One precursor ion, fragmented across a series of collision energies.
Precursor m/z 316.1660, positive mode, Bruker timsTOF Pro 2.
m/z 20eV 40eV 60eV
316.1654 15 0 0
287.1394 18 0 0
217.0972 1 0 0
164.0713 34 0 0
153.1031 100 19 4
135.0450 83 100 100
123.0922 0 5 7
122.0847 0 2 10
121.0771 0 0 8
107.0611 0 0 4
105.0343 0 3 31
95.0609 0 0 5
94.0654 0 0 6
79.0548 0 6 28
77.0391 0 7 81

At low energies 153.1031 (C8H13N2O+) dominates the spectrum; 135.0450 (C8H7O2+) does so at high energies.
1. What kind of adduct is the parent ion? [M+H]+
2. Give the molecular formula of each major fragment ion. 287.1394 C16H19N2O3+, 164.0713 C9H10NO2+, 153.1031 C8H13N2O+, 135.0450 C8H7O2+, 105.0343 C7H5O+, 79.0548 C6H7+, 77.0391 C6H5+
3. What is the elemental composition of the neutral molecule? C17H21N3O3
4. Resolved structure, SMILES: Cn1nccc1C1OCCC1CNCc1cccc2c1OCO2
